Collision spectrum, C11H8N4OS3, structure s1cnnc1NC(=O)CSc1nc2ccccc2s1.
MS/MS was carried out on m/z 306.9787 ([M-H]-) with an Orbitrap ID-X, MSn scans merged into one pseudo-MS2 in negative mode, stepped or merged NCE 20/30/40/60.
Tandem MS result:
<mass>174.0129 165.9788 232.9959 66.0097 57.9756 134.0070 149.0178 306.9793</mass>
<y>100 52 40 22 22 19 18 5</y>
